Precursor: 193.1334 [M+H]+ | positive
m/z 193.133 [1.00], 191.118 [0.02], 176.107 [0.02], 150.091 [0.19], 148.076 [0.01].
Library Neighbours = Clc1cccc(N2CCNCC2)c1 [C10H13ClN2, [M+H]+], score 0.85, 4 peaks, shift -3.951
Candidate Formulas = C11H16N2O (-0.7 ppm)
Formula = C11H16N2O
Fragments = 150.091 C9H12NO+
Rdbe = 5
Smiles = COc1cccc(N2CCNCC2)c1
Name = 1-(3-Methoxyphenyl)piperazine
Instrument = Orbitrap ID-X
Collision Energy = 20% (normalized)
